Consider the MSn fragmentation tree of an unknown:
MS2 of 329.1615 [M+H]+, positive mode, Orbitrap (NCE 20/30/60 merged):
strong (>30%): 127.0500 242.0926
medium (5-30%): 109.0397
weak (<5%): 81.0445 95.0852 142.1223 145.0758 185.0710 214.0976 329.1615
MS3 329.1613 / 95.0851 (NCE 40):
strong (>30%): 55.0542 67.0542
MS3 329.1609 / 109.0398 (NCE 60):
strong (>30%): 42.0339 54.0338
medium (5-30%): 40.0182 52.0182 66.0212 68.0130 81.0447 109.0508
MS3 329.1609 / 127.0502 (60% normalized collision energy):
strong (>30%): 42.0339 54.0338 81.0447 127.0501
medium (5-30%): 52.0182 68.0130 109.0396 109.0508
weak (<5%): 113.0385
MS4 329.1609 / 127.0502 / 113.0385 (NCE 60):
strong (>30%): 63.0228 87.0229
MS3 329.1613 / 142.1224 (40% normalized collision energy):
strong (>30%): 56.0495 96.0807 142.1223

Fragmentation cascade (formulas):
C17H21N4O3+, minus C12H16N2O2 gives C5H5N2O+
Molecular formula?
C17H20N4O3
Molecular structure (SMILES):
Cc1ccc(NC(=O)c2cn(C)cn2)cc1C(=O)N1CCOCC1
